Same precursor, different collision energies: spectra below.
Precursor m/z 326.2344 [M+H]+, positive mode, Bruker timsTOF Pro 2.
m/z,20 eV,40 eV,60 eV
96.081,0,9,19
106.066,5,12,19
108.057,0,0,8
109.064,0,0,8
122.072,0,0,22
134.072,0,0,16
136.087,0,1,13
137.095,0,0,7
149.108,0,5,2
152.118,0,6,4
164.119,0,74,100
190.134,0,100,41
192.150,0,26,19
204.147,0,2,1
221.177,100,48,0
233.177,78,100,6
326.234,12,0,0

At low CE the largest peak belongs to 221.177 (C12H21N4+); by high CE, 164.119 (C9H14N3+) is largest.
Base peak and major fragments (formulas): 233.177 C13H21N4+; 221.177 C12H21N4+; 192.150 C11H18N3+; 190.134 C11H16N3+; 164.119 C9H14N3+; 136.087 C7H10N3+; 134.072 C7H8N3+; 122.072 C6H8N3+. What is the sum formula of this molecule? C19H27N5. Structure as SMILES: c1cc(CCN2CCCC(c3nnc4n3CCCCC4)C2)ccn1.
